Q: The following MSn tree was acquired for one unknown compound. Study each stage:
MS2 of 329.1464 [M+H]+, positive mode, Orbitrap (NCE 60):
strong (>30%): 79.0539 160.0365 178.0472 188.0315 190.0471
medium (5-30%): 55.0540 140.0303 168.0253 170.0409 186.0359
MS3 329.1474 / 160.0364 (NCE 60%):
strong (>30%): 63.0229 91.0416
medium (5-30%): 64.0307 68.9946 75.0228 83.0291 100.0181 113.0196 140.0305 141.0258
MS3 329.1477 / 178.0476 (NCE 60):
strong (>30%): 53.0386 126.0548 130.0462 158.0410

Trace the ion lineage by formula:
C16H20F3N2O2+, minus C9H15NO2 gives C7H5F3N+
Question: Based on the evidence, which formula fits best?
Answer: C16H19F3N2O2
Question: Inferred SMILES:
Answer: Cc1nc(C(F)(F)F)ccc1C(=O)N1CCC(O)C12CCCC2
